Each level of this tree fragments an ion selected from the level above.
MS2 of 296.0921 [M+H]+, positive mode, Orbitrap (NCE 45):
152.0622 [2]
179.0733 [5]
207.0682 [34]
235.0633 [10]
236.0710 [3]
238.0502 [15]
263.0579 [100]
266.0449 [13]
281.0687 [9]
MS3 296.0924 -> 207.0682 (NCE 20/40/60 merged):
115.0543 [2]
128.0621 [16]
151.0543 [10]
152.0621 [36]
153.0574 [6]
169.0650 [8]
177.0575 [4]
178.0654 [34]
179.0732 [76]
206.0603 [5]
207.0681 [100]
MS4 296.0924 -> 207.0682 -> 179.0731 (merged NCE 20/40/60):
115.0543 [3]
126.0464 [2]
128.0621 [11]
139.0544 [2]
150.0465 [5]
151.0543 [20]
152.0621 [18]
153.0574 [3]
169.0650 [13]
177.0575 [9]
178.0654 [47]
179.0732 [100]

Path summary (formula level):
C17H14NO4+ -(C3H5O3)-> C14H9NO+ -(CO)-> C13H9N+
1. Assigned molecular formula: C17H13NO4
2. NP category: Alkaloids; Tyrosine alkaloids; Aporphine alkaloids
3. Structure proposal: COc1c(OC)c(O)c2c3c(cc4ccccc42)NC(=O)c13
4. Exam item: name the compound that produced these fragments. Piperolactam D
